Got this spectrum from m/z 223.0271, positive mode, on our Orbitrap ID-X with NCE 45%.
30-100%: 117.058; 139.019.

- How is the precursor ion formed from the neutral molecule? [M+H-H2O]+
- Neutral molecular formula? C10H9ClN2O3
- Predicted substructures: carboxylic acid; urea; benzene ring; aryl chloride
- Which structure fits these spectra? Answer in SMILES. O=C(O)c1cc(N2CCNC2=O)ccc1Cl
